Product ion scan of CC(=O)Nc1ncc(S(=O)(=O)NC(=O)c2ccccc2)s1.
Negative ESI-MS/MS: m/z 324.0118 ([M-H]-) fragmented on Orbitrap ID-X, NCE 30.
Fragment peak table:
    (324.0108,11) <C12H10N3O4S2->
    (282.0002,8) <C10H8N3O3S2->
    (218.0384,9)
    (184.0506,5)
    (157.0068,3)
    (141.0120,11) <C5H5N2OS->
    (138.9964,20) <C5H3N2OS->
    (120.0447,100) <C7H6NO->
    (96.9859,4) <C3HN2S->
    (83.0244,16)
